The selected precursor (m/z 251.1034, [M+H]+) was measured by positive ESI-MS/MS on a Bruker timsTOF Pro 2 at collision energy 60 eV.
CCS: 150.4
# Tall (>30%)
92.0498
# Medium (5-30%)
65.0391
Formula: C12H14N2O4
Smiles: Cc1cccnc1C(=O)N1CCOC(C(=O)O)C1
Name: 4-(3-methylpyridine-2-carbonyl)morpholine-2-carboxylic acid
